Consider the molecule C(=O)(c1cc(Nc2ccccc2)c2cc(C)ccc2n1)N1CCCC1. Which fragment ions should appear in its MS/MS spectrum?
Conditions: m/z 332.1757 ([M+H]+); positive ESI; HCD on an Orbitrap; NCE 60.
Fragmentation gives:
233.107	100
218.084	11
130.065	10
251.118	10
232.099	7
206.096	3
91.054	3
148.075	2
